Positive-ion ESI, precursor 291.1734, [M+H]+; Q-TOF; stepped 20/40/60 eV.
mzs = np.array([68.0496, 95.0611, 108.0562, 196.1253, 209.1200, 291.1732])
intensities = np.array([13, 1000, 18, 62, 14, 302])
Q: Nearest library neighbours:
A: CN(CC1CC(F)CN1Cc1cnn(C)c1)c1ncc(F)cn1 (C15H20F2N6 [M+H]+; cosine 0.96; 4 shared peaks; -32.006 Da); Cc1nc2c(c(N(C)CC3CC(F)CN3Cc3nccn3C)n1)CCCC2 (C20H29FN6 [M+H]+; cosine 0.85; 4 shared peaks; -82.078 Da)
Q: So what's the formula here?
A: C14H19FN6
Q: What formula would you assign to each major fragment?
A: 196.1253 C10H15FN3+, 95.0611 C5H7N2+
Q: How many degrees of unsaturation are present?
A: 8
Q: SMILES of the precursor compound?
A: Cn1nccc1CN1CC(F)CC1CNc1ncccn1
